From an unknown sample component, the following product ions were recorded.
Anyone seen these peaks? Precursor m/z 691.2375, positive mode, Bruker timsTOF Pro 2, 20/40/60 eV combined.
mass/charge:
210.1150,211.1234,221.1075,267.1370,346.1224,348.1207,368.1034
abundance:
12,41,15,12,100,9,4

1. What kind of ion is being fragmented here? [2M+H]+
2. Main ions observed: 221.1075 C15H13N2+; 211.1234 C14H15N2+
3. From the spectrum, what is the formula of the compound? C17H19N3O3S
4. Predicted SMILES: CCn1c2ccccc2c2cc(NC(=O)CNS(C)(=O)=O)ccc21
